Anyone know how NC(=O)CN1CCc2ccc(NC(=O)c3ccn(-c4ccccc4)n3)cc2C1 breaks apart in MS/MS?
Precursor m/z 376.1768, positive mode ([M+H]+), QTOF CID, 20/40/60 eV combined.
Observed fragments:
mz:331.1569 int:100
mz:171.0562 int:76
mz:376.1776 int:53
mz:116.0501 int:7
mz:187.0874 int:4
mz:142.0543 int:4
mz:159.0926 int:3
mz:290.1303 int:2
Ion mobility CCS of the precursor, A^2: 206.1
